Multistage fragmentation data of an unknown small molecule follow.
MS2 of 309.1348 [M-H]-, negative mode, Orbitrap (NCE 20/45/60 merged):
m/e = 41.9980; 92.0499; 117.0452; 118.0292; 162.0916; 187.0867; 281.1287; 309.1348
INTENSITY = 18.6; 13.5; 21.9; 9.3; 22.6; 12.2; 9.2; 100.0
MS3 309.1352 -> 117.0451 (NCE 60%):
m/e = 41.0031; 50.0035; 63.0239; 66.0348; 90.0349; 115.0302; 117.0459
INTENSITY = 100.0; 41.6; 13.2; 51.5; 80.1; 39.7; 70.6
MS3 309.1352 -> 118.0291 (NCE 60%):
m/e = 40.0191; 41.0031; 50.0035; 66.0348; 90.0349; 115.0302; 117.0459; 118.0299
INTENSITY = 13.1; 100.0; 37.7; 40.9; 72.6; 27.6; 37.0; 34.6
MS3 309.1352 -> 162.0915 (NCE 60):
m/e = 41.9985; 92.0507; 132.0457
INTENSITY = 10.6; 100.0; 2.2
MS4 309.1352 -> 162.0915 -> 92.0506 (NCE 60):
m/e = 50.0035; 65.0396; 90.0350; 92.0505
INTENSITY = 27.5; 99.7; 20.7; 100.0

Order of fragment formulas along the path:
C17H17N4O2- -(C10H12N2O2)-> C7H5N2-
C17H17N4O2- -(C10H13N3O)-> C7H4NO-
C17H17N4O2- -(C7H5N3O)-> C10H12NO- -(C4H6O)-> C6H6N-
Molecular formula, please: C17H18N4O2. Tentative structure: CCCC(=O)Nc1ccc(C(=O)NN=Cc2cccnc2)cc1.
